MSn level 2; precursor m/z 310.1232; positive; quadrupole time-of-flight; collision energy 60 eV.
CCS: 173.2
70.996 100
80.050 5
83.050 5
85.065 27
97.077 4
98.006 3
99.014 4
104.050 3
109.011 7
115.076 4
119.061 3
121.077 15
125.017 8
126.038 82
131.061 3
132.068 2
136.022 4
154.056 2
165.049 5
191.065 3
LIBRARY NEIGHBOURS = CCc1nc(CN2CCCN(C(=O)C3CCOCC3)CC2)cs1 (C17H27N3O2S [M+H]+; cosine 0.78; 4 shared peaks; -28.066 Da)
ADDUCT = [M+H]+
NEUTRAL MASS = 309.1147
CANDIDATE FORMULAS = C14H19N3O3S (+3.9 ppm), C12H16FN7S (-4.1 ppm), C13H22Cl2FN3 (-5.0 ppm); 39 CHNOPSFCl formulas within 10 ppm
FORMULA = C14H19N3O3S
RDBE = 7
SMILES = CCc1nc(Cc2nc(C3(OC)CCOCC3)no2)cs1
NAME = 5-[(2-ethyl-1,3-thiazol-4-yl)methyl]-3-(4-methoxyoxan-4-yl)-1,2,4-oxadiazole
